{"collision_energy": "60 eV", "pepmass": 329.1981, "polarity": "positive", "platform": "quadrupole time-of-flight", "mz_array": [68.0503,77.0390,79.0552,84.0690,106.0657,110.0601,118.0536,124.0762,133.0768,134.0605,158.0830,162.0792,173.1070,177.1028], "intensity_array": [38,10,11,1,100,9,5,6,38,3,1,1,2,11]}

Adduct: [M+H]+
Candidate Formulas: C12H30Cl2N6 (-0.2 ppm), C16H29N2O3P (-2.3 ppm), C18H24N4O2 (+2.7 ppm), C13H22F2N8 (-8.3 ppm), C12H29ClN4O4 (+9.4 ppm); 29 CHNOPSFCl formulas within 10 ppm
Formula: C18H24N4O2
Fragments: 133.0768 C8H9N2+, 106.0657 C7H8N+, 68.0503 C4H6N+
Smiles: CCc1ccnc(C(=O)N2CCN(Cc3c(C)noc3C)CC2)c1
